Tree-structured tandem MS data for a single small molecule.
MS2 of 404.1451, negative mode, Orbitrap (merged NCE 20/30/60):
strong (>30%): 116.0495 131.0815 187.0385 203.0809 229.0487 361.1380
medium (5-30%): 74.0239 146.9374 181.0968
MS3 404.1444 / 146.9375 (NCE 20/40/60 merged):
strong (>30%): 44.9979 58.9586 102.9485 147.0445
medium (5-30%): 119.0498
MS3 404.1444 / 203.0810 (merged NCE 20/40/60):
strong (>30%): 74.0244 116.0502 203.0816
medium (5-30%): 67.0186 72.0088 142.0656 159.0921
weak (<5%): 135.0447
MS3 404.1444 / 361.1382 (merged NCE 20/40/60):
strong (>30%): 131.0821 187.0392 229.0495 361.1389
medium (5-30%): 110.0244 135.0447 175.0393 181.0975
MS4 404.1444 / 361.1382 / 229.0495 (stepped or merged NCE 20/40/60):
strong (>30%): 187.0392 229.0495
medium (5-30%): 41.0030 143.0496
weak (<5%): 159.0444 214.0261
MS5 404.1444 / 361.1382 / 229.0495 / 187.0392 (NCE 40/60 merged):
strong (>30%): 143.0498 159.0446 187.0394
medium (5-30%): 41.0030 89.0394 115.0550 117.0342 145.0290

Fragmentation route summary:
C19H22N3O7-, minus CHNO gives C18H21N2O6-, minus C5H12N2O2 gives C13H9O4-, minus C2H2O gives C11H7O3-
adduct	[M-H]-
formula	C19H23N3O7
name	EiM07-28460
smiles	Cc1c(CCC(=O)NC(CCCNC(N)=O)C(=O)O)c(=O)oc2cc(O)ccc12
